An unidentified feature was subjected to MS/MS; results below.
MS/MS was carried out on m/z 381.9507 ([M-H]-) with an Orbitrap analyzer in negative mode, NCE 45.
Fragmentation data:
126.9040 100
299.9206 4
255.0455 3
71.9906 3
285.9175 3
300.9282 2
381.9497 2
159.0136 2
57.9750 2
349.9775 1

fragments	299.9206 C9H5IN2S-, 255.0455 C13H9N3OS-, 126.9040 I-
neutral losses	I (an iodine radical) to 255.0455
diagnostic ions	126.9040 = iodide
formula	C13H10IN3OS
groups	lactam, benzene ring, thiazole
smiles	CC1=NN(c2nc(-c3ccc(I)cc3)cs2)C(=O)C1
